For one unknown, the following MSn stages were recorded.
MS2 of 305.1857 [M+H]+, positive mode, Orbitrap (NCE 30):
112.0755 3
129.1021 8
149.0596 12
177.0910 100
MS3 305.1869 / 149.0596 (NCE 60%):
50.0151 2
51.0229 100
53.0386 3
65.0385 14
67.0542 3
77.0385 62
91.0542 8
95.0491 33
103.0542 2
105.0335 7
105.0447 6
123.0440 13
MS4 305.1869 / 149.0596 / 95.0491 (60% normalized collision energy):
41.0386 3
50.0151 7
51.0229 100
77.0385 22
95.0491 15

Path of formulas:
C17H25N2O3+, minus C8H16N2O gives C9H9O2+, minus C3H2O gives C6H7O+
Question: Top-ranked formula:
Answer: C17H24N2O3
Question: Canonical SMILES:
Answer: CCC(NC(=O)C1CCCNC1)c1ccc2c(c1)OCCO2
